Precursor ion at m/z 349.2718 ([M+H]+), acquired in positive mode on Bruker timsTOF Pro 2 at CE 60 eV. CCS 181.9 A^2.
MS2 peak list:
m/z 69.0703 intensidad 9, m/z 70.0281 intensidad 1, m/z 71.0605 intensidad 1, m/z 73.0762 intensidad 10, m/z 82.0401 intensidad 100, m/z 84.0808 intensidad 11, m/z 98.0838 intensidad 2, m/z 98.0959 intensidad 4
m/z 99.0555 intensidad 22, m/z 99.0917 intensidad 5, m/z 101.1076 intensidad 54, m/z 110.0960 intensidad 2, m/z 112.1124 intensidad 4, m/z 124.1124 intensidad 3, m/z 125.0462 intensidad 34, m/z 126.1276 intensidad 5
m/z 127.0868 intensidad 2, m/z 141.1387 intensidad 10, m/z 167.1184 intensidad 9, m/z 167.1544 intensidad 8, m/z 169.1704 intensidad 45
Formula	C18H32N6O
Fragments	169.1704 C10H21N2+; 141.1387 C8H17N2+; 125.0462 C4H5N4O+; 101.1076 C5H13N2+; 99.0555 C4H7N2O+; 84.0808 C5H10N+; 82.0401 C3H4N3+; 73.0762 C3H9N2+
Smiles	n1(C(C)(C)C)ncnc1CNC(=O)N1CCCN(C2CCCC2)CC1
Name	N-[(1-tert-butyl-1H-1,2,4-triazol-5-yl)methyl]-4-cyclopentyl-1,4-diazepane-1-carboxamide
